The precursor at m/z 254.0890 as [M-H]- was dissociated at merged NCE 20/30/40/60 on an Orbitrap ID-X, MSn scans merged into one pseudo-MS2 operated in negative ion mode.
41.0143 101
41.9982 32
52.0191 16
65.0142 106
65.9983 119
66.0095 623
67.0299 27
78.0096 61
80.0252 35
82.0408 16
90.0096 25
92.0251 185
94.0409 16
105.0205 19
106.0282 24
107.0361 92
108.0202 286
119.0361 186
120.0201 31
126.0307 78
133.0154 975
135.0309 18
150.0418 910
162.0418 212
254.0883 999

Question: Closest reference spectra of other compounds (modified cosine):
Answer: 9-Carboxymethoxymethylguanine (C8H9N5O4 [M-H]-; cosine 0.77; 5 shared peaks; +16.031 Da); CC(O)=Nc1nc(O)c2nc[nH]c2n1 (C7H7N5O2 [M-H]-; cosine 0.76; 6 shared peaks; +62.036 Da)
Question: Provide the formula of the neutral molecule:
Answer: C9H13N5O4
Question: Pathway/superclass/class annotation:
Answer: Alkaloids > Pseudoalkaloids > pteridine alkaloids
Question: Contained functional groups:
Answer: alcohol; imidazole; pyrimidine
Question: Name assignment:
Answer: Ganciclovir
Question: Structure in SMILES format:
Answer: Nc1nc(=O)c2ncn(COC(CO)CO)c2[nH]1
Question: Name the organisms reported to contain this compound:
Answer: Homo sapiens, Acremonium persicinum
